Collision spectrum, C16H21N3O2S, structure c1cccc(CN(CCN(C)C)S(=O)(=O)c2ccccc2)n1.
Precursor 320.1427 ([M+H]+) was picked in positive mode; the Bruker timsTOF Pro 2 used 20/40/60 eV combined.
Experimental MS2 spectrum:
S (>30%): m/z 133.0769 [C8H9N2+] 178.1348 [C10H16N3+] 275.0858 [C14H15N2O2S+] 320.1433 [C16H22N3O2S+]
M (5-30%): m/z 72.0811 [C4H10N+] 92.0501 [C6H6N+] 106.0658 [C7H8N+] 119.0611 [C7H7N2+] 121.0765 [C7H9N2+] 135.0920 [C8H11N2+]
W (<5%): m/z 79.0418 [C5H5N+]
